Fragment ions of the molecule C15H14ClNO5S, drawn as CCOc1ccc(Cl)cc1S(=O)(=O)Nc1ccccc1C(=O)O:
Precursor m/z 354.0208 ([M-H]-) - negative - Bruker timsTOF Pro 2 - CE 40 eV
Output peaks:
5-30%: 91.043	92.050	126.996	164.052	181.053	189.949	218.037	263.990	279.985	310.032. 30-100%: 125.988	141.983	200.027	216.022	217.030	282.000.
